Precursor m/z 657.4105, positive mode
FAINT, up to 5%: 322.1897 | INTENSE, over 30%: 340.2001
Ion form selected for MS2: [2M+Na]+. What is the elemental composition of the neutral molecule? C18H27N3O2. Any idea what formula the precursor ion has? C36H54N6NaO4+. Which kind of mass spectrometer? Bruker timsTOF Pro 2. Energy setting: 60 eV. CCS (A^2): 244.8.
